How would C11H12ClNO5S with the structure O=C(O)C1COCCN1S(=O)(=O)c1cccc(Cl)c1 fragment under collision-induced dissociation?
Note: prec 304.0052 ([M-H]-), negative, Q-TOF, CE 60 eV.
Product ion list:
S [over 30%]: 79.958	111.001	126.995
M [5 to 30%]: 174.963	190.957
W [up to 5%]: 80.965
